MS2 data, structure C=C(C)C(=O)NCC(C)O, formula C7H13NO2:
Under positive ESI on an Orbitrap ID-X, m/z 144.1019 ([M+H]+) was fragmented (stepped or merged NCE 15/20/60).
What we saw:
41.0385	39
58.0650	26
69.0332	100
126.0911	42
144.1018	10
